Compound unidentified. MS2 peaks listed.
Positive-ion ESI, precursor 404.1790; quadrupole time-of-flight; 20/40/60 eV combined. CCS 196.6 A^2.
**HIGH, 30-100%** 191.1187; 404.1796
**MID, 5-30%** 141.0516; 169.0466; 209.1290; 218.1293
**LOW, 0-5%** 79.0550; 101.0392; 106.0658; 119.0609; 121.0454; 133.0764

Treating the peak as [M+H]+ leaves a neutral of 404.1790 - 1.0073 = 403.1717 Da.
Formula: C21H23F2N3O3, +2.4 ppm, RDBE 11 (one of 109 candidates at 10 ppm).
Proposed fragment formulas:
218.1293 C12H16N3O+, loss of C9H8F2O2
169.0466 C9H7F2O+, loss of C12H17N3O2
141.0516 C8H7F2+, loss of C13H17N3O3
133.0764 C8H9N2+, loss of C13H15F2NO3
119.0609 C7H7N2+, loss of C14H17F2NO3
Fragment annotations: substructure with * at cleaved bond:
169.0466 *C1COc2c(F)cc(F)cc2C1
Spectrum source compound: CC1CN(c2ccnc(C(=O)NC3COc4c(F)cc(F)cc4C3)c2)CC(C)O1, C21H23F2N3O3.
Positional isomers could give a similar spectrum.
